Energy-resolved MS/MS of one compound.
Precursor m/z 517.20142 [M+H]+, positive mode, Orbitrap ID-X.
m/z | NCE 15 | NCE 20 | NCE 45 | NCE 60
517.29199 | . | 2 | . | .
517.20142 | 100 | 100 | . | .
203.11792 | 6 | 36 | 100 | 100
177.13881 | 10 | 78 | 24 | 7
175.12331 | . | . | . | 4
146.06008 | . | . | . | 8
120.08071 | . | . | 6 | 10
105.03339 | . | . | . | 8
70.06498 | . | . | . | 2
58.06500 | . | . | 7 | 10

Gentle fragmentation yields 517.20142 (C27H29N6O3S+) as the main ion, while stronger fragmentation makes 203.11792 (C12H15N2O+) the main ion.
1. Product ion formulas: 203.11792 C12H15N2O+, 177.13881 C11H17N2+
2. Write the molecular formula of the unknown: C27H28N6O3S
3. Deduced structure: CN1CCN(c2ccc(C(=O)Nc3cc(-c4cccc(NS(=O)(=O)c5ccccc5)c4)[nH]n3)cc2)CC1
4. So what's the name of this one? bpr1j-097
